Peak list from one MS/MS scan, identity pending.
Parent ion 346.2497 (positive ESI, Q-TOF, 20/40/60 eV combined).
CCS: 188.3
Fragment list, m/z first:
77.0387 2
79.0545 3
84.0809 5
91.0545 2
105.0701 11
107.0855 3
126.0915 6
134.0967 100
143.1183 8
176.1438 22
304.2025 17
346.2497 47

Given [M+H]+, one obtains M = 346.2497 - 1.0073 = 345.2424 Da.
10 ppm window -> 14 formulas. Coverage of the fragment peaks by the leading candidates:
C13H31N9S +0.3 ppm, 83%
C20H31N3O2 +2.3 ppm, 100%
C13H28FN9O +6.8 ppm, 91%
C15H29F2N7 -8.2 ppm, 83%
C25H31N -9.3 ppm, 83%
The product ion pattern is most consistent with C20H31N3O2 (mass error +2.3 ppm, RDBE 7).
Diagnostic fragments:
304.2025 C17H26N3O2+, loss of propene (C3H6)
176.1438 C12H18N+, loss of C8H14N2O2
143.1183 C7H15N2O+, loss of C13H17NO
134.0967 C9H12N+, loss of C11H20N2O2
126.0915 C7H12NO+, loss of C13H20N2O
105.0701 C8H9+, loss of C12H23N3O2
84.0809 C5H10N+, loss of C15H22N2O2; tetrahydropyridinium (piperidine type)
Substructure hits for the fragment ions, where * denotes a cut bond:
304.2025 *N(CC(=O)NC1CCN(C(C)=O)CC1)c1cc(C)ccc1C
176.1438 *CN(c1cc(C)ccc1C)C(C)C
143.1183 *NC1CCN(C(C)=O)CC1
134.0967 *CN(*)c1cc(C)ccc1C
So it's CC(=O)N1CCC(NC(=O)CN(c2cc(C)ccc2C)C(C)C)CC1, which fits C20H31N3O2.
